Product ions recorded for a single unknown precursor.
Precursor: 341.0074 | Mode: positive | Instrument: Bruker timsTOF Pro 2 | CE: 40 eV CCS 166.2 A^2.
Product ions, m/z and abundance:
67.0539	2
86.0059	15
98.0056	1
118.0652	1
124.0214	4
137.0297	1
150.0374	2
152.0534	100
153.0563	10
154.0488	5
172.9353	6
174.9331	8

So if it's [M+H]+, the molecule itself is 341.0074 - 1.0073 = 340.0001 Da.
Allowing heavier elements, C12H13BrN4OS fits at +2.3 ppm (RDBE 8).
Product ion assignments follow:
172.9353 C4H2BrN2O+, loss of C8H12N2S
152.0534 C8H10NS+, loss of C4H4BrN3O
124.0214 C6H6NS+, loss of C6H8BrN3O
86.0059 C3H4NS+, loss of C9H10BrN3O
Fragment-to-structure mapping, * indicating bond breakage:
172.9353 *C(=O)c1[nH]ncc1Br
152.0534 *C1(c2nccs2)CCCC1
86.0059 *c1nccs1
These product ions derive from c1(C2(NC(=O)c3[nH]ncc3Br)CCCC2)nccs1, molecular formula C12H13BrN4OS.
